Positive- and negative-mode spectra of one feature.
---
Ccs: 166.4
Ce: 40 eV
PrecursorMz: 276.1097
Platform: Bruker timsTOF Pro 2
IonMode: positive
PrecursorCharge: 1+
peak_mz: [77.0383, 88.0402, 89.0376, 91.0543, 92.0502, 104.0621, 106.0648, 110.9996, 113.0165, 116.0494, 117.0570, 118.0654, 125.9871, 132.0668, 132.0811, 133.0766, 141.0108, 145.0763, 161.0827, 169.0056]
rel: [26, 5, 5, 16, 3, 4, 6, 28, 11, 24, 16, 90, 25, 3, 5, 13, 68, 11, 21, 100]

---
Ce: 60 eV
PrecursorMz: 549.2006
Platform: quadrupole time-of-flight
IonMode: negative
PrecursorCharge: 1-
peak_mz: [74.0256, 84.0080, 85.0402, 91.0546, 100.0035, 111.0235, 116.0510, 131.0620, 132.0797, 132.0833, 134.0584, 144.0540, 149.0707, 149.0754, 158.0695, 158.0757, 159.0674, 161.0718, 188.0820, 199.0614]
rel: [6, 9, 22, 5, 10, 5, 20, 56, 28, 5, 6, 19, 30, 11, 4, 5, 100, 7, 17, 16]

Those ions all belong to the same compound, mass 275.1024 from 276.1097 as [M+H]+; 275.1039 from 549.2006 as [2M-H]-.
{"formula": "C12H13N5O3", "fragments": "from the [2M-H]- precursor, 159.0674 C8H7N4-; 100.0035 C3H2NO3-; 91.0546 C7H7-; 84.0080 C3H2NO2-; 74.0256 C2H4NO2-", "smiles": "Cc1ccccc1-c1nnn(CC(=O)NCC(=O)O)n1"}
